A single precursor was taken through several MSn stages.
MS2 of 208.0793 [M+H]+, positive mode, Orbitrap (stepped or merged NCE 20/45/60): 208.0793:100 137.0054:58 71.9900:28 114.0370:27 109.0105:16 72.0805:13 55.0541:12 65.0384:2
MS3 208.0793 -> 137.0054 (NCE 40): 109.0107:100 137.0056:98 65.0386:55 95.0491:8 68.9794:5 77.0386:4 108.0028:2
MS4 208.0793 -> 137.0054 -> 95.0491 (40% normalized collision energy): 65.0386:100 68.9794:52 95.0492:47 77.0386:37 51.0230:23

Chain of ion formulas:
C11H14NOS+ -(C4H9N)-> C7H5OS+
1. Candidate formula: C11H13NOS
2. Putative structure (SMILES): Oc1ccccc1C(=S)N1CCCC1
3. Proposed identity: K-Ras-IN-1
